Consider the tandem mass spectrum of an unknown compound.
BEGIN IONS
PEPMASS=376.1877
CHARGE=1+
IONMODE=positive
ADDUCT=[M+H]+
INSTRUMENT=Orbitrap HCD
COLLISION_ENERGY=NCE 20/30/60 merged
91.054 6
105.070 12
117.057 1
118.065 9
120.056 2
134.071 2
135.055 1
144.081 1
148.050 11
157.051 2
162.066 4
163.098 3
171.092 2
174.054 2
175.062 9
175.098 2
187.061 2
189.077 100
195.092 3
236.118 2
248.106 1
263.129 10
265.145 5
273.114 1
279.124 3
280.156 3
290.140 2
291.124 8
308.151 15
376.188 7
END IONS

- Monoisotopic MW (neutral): 375.1808
- What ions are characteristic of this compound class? 91.054 = benzyl/tropylium
- Molecular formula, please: C20H21N7O
- Give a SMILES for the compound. Cn1cc(-c2nn(C)cc2C(=O)NCc2cccc(Cn3cccn3)c2)cn1
